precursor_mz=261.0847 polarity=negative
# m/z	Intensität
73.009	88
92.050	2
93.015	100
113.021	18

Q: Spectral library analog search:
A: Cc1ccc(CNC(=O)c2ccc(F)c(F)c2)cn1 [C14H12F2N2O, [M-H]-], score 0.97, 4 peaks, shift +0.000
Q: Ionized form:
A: [M-H]-
Q: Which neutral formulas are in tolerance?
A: C14H12F2N2O (+0.8 ppm), C11H19ClN2OS (+5.0 ppm), C13H17ClF2O (-6.2 ppm), C8H14F4N2O3 (-7.9 ppm), C8H17ClF2N2O3 (+9.2 ppm); 23 CHNOPSFCl formulas within 10 ppm
Q: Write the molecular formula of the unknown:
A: C14H12F2N2O
Q: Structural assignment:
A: c1c(F)cc(F)cc1C(=O)NCc1ccc(C)nc1
Q: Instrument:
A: Bruker timsTOF Pro 2
Q: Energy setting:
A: 60 eV
Q: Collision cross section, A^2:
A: 159.7
